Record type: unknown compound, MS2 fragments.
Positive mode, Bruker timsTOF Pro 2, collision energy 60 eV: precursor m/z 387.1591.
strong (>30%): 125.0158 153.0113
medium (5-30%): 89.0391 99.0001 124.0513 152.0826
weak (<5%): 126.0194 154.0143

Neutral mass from [M+H]+: 387.1591 - 1.0073 = 386.1518 Da.
Mass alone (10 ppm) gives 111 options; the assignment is C20H23ClN4O2, error +2.3 ppm, RDBE 11.
Candidate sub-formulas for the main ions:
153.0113 C8H6ClO+, loss of C12H18N4O
152.0826 C7H10N3O+, loss of C13H14ClNO
125.0158 C7H6Cl+, loss of C13H18N4O2; chlorobenzyl
124.0513 C5H6N3O+, loss of C15H18ClNO
89.0391 C7H5+, loss of C13H19ClN4O2
Pretty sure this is 5-(azetidin-1-yl)-2-[1-(5-chloro-2-methylbenzoyl)piperidin-3-yl]-2,3-dihydropyridazin-3-one, C20H23ClN4O2, SMILES Cc1ccc(Cl)cc1C(=O)N1CCCC(n2ncc(N3CCC3)cc2=O)C1.
